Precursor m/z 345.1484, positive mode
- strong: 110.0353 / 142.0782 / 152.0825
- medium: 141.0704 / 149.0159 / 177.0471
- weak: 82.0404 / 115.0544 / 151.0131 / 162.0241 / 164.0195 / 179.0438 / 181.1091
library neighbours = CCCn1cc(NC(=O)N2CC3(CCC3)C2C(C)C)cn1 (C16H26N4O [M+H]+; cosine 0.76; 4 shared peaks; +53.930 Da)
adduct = [M+H]+
neutral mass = 344.1404
formula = C18H21ClN4O
fragments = 177.0471 C11H10Cl+; 152.0825 C7H10N3O+; 142.0782 C11H10+; 141.0704 C11H9+; 110.0353 C4H4N3O+
smiles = c1c(Cl)cccc1C1=CCN(C(=O)Nc2ccn(C(C)C)n2)CC1
instrument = Bruker timsTOF Pro 2
collision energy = 40 eV
ccs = 192.7
